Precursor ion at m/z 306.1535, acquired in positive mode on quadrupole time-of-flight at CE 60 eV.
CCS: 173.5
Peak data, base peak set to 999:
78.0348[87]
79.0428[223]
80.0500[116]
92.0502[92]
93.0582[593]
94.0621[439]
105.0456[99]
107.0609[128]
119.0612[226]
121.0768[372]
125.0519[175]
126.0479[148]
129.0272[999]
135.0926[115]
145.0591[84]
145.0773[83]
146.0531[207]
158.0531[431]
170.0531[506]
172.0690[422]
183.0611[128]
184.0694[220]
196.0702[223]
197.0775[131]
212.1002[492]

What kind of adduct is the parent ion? [M+H]+. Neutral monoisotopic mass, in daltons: 305.1452. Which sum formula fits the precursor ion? C15H18F2N5+. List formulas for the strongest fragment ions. 212.1002 C10H12F2N3+; 170.0531 C7H6F2N3+; 129.0272 C5H3F2N2+. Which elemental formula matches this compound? C15H17F2N5. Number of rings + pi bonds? 9. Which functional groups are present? aniline nitrogen, pyridine, piperazine, pyrimidine. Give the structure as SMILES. CC1CN(c2ncc(C(F)F)cn2)CCN1c1ccncc1.
